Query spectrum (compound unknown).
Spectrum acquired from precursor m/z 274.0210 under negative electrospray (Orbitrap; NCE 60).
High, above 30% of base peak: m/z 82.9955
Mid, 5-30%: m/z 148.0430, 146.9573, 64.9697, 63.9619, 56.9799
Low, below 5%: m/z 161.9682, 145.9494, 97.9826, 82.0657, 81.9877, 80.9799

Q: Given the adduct [M-H]-, what is the neutral mass? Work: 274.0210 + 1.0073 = 275.0283 Da.
At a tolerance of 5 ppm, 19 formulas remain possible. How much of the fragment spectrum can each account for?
C10H13NO4S2 -1.2 ppm, 100%
C8H7F2N5O2S -2.1 ppm, 80%
C8H13ClF2NO3P -2.5 ppm, 71%
C7H11F2NO6S +2.8 ppm, 100%
C9H11FN3O2PS -3.9 ppm, 84%
Parsimony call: C10H13NO4S2 (-1.2 ppm, RDBE 5) beats C7H11F2NO6S, which covers the fragments equally but needs more heteroatom kinds.
Which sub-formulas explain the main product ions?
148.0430 C5H10NO2S-, loss of C5H2O2S
146.9573 C4H3O2S2-, loss of C6H9NO2
82.9955 C4H3S-, loss of C6H9NO4S
64.9697 HO2S-, loss of C10H11NO2S
63.9619 O2S-, loss of C10H12NO2S
Annotation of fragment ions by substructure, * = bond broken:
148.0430 *S(=O)(=O)N1CCCCC1
146.9573 *c1cc(S(*)(=O)=O)cs1
82.9955 *c1csc(*)c1
These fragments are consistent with 4-(piperidine-1-sulfonyl)thiophene-2-carboxylic acid, C10H13NO4S2 (O=C(O)c1cc(S(=O)(=O)N2CCCCC2)cs1).
